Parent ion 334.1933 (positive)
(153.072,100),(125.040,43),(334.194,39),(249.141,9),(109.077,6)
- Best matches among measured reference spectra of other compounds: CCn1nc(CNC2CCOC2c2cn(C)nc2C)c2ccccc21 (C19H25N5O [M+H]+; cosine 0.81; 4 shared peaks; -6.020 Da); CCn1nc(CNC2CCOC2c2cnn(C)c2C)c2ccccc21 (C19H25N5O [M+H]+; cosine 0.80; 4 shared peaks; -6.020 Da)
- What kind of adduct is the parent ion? [M+H]+
- Candidate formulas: C18H24FN3O2 (+2.3 ppm), C13H25ClFN7 (+4.9 ppm), C13H22F3N7 (-8.6 ppm); 28 CHNOPSFCl formulas within 10 ppm
- Composition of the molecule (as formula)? C18H24FN3O2
- Assign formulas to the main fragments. 153.072 C9H10FO+; 125.040 C7H6FO+; 109.077 C6H9N2+
- Which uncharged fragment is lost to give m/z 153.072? C9H15N3O
- Can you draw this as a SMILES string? CCOc1ccc(CNC2CCOC2c2cnn(C)c2C)cc1F
- Which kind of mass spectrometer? Bruker timsTOF Pro 2
- CE: 20 eV
- CCS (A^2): 186.2
